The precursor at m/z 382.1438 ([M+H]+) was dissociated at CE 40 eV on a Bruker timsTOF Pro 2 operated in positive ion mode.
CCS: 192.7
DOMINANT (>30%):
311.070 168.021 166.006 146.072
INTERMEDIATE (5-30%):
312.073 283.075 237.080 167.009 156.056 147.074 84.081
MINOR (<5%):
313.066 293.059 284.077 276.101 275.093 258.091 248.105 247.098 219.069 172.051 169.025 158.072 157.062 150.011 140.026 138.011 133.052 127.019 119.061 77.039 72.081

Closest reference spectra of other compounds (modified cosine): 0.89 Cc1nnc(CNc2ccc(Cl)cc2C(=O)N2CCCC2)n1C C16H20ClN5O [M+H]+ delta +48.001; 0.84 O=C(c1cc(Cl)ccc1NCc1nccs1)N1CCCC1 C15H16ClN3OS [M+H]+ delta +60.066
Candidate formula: C20H20ClN5O
Top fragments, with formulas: 311.070 C16H12ClN4O+; 283.075 C15H12ClN4+; 237.080 C12H14ClN2O+; 168.021 C8H7ClNO+; 166.006 C8H5ClNO+; 158.072 C9H8N3+; 156.056 C9H6N3+; 146.072 C8H8N3+
Which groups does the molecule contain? amide; aniline nitrogen; benzene ring; pyrrolidine; aryl chloride
Structure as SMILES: O=C(c1cc(Cl)ccc1NCc1ncnn1-c1ccccc1)N1CCCC1
